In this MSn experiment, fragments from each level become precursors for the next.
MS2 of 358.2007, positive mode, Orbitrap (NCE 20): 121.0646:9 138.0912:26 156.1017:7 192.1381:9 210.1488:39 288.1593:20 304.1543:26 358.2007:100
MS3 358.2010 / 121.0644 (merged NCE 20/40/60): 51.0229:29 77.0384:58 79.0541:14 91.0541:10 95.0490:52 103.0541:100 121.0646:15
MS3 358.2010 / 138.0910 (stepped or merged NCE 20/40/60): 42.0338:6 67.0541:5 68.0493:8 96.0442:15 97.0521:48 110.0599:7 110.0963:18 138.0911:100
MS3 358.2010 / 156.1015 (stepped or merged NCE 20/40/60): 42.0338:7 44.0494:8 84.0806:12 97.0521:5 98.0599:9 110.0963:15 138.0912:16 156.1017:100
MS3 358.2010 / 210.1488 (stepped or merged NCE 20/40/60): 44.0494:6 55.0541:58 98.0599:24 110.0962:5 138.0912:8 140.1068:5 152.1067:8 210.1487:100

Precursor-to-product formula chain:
C21H28NO4+, minus C13H19NO3 gives C8H9O+
C21H28NO4+, minus C13H16O3 gives C8H12NO+
C21H28NO4+, minus C13H14O2 gives C8H14NO2+
C21H28NO4+, minus C9H8O2 gives C12H20NO2+
adduct	[M]+
formula	C21H28NO4+
smiles	C[N+]1(CC2CC2)C2CC(OC(=O)C(CO)c3ccccc3)CC1C1OC12
name	cimetropium
